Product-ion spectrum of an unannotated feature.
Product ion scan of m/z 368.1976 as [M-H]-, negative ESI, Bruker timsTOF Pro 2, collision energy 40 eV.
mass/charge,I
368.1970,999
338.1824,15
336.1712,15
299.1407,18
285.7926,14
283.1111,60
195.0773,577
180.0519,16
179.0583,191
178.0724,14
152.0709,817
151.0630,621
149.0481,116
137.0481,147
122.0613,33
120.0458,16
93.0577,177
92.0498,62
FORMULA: C21H27N3O3
SMILES: COC(=O)c1c(C)[nH]c(C(=O)NCc2ccccc2CN2CCCC2)c1C
NAME: methyl 2,4-dimethyl-5-[({2-[(pyrrolidin-1-yl)methyl]phenyl}methyl)carbamoyl]-1H-pyrrole-3-carboxylate
